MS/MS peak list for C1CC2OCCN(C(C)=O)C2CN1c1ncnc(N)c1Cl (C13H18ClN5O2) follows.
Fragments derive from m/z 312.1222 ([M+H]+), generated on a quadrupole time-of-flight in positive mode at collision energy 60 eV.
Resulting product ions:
[80.0496, 196];
[82.0653, 257];
[100.0759, 459];
[100.9906, 429];
[126.0919, 225];
[144.0199, 196];
[157.0282, 999];
[169.0275, 199];
[182.0436, 211];
[209.0591, 284];
[227.0697, 229]
